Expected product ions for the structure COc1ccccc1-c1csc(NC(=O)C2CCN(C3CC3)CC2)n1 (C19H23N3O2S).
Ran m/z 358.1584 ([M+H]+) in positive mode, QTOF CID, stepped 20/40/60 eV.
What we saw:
"152.1076","100" = C9H14NO+|"358.1592","43" = C19H24N3O2S+|"124.1125","16" = C8H14N+|"207.0591","6" = C10H11N2OS+|"134.0970","5" = C9H12N+|
"96.0811","4" = C6H10N+|"82.0652","3" = C5H8N+|"192.0353","3" = C9H8N2OS+|"80.0495","2" = C5H6N+
